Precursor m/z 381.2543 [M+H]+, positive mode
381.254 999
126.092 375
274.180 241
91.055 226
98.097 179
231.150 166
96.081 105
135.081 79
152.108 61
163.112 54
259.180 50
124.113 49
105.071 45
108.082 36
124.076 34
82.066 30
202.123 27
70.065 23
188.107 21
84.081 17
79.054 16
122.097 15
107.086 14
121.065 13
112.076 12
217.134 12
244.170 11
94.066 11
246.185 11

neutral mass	380.2464
formula	C24H32N2O2
fragments	274.180 C17H24NO2+, 126.092 C7H12NO+, 91.055 C7H7+
groups	amide, tertiary amine, benzene ring, piperidine
smiles	Cc1ccc(OCCCN2CCC(C(=O)NCc3ccccc3)CC2)cc1C
name	N-benzyl-1-[3-(3,4-dimethylphenoxy)propyl]piperidine-4-carboxamide
instrument	Bruker timsTOF Pro 2
collision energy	20/40/60 eV combined
ccs	195.2
